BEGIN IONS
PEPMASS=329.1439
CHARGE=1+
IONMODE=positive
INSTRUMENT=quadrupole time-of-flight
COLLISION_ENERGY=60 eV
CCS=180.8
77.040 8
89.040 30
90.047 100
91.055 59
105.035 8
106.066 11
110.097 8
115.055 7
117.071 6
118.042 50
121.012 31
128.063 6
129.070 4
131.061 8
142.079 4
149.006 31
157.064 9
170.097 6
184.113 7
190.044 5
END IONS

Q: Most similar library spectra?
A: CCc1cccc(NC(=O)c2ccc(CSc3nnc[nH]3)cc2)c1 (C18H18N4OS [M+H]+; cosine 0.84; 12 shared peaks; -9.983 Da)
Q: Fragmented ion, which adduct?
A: [M+H]+
Q: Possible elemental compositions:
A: C17H20N4OS (+2.6 ppm), C16H22ClFN2O2 (+3.8 ppm), C16H24O5S (+6.6 ppm), C14H24N4OS2 (-7.7 ppm), C17H17FN4O2 (+9.4 ppm); 50 CHNOPSFCl formulas within 10 ppm
Q: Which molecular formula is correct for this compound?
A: C17H20N4OS
Q: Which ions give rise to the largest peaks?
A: 149.006 C8H5OS+; 91.055 C7H7+; 90.047 C7H6+
Q: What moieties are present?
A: amide; thioether; benzene ring; pyrrolidine
Q: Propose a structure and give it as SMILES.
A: O=C(c1ccc(CSc2nnc[nH]2)cc1)N1CCCC1C1CC1
Q: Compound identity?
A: 3-({[4-(2-cyclopropylpyrrolidine-1-carbonyl)phenyl]methyl}sulfanyl)-4H-1,2,4-triazole
